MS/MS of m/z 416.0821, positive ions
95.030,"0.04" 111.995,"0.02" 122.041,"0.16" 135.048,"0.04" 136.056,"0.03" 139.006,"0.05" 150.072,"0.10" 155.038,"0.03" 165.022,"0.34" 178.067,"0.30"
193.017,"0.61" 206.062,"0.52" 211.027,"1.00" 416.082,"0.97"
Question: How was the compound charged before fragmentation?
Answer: [M+H]+
Question: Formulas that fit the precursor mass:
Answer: C22H19Cl2NO3 (+1.5 ppm), C17H18FNO8S (+2.7 ppm), C20H15ClFN3O4 (+3.2 ppm), C18H9N9O4 (-7.0 ppm); 231 CHNOPSFCl formulas within 10 ppm
Question: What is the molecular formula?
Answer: C20H15ClFN3O4
Question: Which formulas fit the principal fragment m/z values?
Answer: 211.027 C9H8ClN2O2+, 206.062 C11H9FNO2+, 193.017 C9H6ClN2O+, 178.067 C10H9FNO+, 150.072 C9H9FN+, 135.048 C8H6FN+, 122.041 C7H5FN+, 95.030 C6H4F+
Question: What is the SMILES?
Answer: O=C(OCc1cc(=O)n2cc(Cl)ccc2n1)C1CCN(c2ccc(F)cc2)C1=O
Question: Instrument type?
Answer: Bruker timsTOF Pro 2
Question: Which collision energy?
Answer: stepped 20/40/60 eV
Question: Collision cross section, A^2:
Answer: 193.0
